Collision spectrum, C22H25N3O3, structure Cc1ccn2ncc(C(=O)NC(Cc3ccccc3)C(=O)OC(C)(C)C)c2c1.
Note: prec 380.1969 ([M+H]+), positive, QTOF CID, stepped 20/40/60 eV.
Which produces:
<peaks>
159.056 (100.0)
324.135 (24.8)
131.061 (6.8)
380.196 (4.5)
104.050 (3.9)
120.081 (2.8)
133.077 (2.1)
</peaks>
